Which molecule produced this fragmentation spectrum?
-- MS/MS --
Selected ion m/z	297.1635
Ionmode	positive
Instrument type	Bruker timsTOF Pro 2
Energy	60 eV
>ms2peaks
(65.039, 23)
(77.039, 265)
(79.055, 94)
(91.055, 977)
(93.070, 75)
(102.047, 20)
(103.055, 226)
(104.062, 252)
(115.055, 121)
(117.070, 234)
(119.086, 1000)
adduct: [M+H]+
formula: C15H24N2O2S
smiles: CCNS(=O)(=O)C1CCN(Cc2cccc(C)c2C)C1
name: 1-[(2,3-dimethylphenyl)methyl]-N-ethylpyrrolidine-3-sulfonamide
